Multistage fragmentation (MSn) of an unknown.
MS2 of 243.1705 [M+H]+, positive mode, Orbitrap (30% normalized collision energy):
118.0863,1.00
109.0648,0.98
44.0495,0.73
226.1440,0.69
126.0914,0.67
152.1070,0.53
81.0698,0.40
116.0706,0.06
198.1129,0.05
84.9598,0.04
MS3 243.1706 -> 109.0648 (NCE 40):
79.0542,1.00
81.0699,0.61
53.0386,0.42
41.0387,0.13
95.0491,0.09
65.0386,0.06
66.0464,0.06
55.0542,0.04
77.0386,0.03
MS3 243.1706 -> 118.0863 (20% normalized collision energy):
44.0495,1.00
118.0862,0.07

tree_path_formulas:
C12H23N2O3+ -(C5H14N2O2)-> C7H9O+
C12H23N2O3+ -(C7H11NO)-> C5H12NO2+
Q: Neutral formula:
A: C12H22N2O3
Q: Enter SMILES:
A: NCC1CCCC1C(=O)NC(C)C(=O)OCC
